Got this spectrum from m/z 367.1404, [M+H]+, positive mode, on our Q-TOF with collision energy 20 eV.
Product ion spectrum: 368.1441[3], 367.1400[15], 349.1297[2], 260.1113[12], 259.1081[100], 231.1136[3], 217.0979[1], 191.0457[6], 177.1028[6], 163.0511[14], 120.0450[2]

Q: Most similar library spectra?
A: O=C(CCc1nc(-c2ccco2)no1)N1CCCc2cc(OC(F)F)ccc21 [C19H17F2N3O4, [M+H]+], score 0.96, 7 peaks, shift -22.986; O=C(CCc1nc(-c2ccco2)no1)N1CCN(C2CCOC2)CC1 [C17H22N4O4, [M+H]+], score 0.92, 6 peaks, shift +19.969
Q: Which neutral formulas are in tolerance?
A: C19H18N4O4 (+0.9 ppm), C16H25ClF2N2OS (-3.5 ppm), C8H19F4N8O2P (+7.2 ppm), C13H22F4O7 (+8.1 ppm); 99 CHNOPSFCl formulas within 10 ppm
Q: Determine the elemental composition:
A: C19H18N4O4
Q: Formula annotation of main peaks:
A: 191.0457 C9H7N2O3+, 177.1028 C10H13N2O+, 163.0511 C8H7N2O2+
Q: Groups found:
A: amide, lactam, benzene ring, furan
Q: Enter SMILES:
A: O=C(CCc1nc(-c2ccco2)no1)Nc1ccc2c(c1)CCC(=O)N2C
